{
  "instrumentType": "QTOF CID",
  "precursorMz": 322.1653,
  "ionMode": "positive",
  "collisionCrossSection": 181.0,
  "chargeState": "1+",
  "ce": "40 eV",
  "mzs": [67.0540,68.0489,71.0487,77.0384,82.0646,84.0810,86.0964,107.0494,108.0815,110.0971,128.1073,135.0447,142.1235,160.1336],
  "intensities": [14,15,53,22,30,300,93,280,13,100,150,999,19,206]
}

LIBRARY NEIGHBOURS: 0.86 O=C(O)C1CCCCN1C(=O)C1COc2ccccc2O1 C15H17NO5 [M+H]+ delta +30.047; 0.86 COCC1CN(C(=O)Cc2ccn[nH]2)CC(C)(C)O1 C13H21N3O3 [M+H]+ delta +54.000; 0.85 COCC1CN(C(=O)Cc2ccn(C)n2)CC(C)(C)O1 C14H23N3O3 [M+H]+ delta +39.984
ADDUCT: [M+H]+
NEUTRAL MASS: 321.1576
CANDIDATE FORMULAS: C17H23NO5 (+1.2 ppm), C15H25F2NO2S (+1.9 ppm), C18H19N5O (-2.9 ppm); 27 CHNOPSFCl formulas within 10 ppm
FORMULA: C17H23NO5
FRAGMENTS: 135.0447 C8H7O2+; 107.0494 C7H7O+; 84.0810 C5H10N+
RDBE: 7
GROUPS: carboxylic acid; amide; methoxy; benzene ring; morpholine
SMILES: COCC1CN(C(=O)Cc2ccc(C(=O)O)cc2)CC(C)(C)O1
NAME: 4-{2-[6-(methoxymethyl)-2,2-dimethylmorpholin-4-yl]-2-oxoethyl}benzoic acid
